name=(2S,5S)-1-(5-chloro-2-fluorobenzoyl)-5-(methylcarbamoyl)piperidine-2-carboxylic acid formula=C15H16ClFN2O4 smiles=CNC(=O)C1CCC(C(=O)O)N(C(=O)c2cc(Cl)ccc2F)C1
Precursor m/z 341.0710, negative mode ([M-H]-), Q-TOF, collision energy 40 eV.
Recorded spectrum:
<pre>
128.992;1.00 "C6H3ClF-"
166.007;0.94 "C8H5ClNO-"
178.006;0.76 "C9H5ClNO-"
218.037;0.28 "C12H9ClNO-"
164.999;0.24
130.030;0.17 "C8H4NO-"
202.042;0.08
110.061;0.07 "C6H8NO-"
82.066;0.06 "C5H8N-"
170.002;0.06
261.104;0.06 "C14H14FN2O2-"
220.055;0.06
</pre>
